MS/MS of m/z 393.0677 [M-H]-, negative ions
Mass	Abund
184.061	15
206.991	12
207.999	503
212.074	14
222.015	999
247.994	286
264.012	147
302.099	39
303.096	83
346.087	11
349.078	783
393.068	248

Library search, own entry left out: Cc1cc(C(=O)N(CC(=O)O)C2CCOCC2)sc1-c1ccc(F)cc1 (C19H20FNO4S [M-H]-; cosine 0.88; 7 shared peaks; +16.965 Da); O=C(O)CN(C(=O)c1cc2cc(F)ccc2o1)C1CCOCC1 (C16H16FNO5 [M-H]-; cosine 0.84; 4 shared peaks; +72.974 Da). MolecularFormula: C18H19ClN2O4S. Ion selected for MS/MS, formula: C18H18ClN2O4S-. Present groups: carboxylic acid, amide, benzene ring, thiazole, aryl chloride. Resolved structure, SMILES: Cc1nc(-c2cccc(Cl)c2)sc1C(=O)N(CC(=O)O)C1CCOCC1. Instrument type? Bruker timsTOF Pro 2. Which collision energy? 20 eV. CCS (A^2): 199.4.
